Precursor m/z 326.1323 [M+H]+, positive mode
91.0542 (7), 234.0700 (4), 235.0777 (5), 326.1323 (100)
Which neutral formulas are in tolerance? C18H19N3OS (+0.4 ppm), C13H22F2NO4P (-1.3 ppm), C17H21ClFNO2 (+1.7 ppm), C12H22Cl2FN5 (+4.3 ppm), C15H17F6N (-4.6 ppm); 21 CHNOPSFCl formulas within 5 ppm. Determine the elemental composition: C18H19N3OS. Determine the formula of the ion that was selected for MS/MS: C18H20N3OS+. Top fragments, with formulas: 235.0777 C11H13N3OS+; 234.0700 C11H12N3OS+; 91.0542 C7H7+. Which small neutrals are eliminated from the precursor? C7H8 (toluene) to 234.0700. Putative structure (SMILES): Cn1c(NCc2ccccc2)nc2sc3c(c2c1=O)CCCC3. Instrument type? Orbitrap ID-X. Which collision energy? 20% (normalized).
